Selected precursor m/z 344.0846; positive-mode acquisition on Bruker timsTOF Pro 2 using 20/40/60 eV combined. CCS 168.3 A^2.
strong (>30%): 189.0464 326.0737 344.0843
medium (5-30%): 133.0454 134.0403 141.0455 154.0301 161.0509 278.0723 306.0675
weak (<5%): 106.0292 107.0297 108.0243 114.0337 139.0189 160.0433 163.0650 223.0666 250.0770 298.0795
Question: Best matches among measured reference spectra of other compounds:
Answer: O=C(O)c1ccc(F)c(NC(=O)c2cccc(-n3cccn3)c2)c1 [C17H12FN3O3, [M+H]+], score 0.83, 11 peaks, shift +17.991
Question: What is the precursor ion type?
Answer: [M+H]+
Question: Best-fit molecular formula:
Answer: C17H11F2N3O3
Question: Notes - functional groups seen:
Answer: carboxylic acid; amide; benzene ring; pyrazole; aryl fluoride
Question: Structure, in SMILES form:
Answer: O=C(O)c1ccc(F)c(NC(=O)c2ccc(-n3cccn3)c(F)c2)c1
